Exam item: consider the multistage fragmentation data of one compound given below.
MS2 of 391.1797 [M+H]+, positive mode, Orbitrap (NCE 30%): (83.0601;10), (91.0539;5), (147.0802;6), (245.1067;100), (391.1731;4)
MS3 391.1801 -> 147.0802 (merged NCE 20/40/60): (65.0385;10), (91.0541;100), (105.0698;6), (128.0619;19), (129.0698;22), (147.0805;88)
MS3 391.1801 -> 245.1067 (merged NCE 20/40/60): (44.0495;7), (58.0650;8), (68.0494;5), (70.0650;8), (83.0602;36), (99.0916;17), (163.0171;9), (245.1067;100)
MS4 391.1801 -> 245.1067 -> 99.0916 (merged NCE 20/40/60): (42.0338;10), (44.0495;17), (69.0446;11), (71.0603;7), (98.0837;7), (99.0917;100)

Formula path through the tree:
C19H27N4O3S+ -(C9H16N4O2S)-> C10H11O+
C19H27N4O3S+ -(C10H10O)-> C9H17N4O2S+ -(C4H6N2O2S)-> C5H11N2+
Which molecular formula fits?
C19H26N4O3S
Proposed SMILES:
Cn1cnc(S(=O)(=O)N2CCCN(C(=O)CCCc3ccccc3)CC2)c1
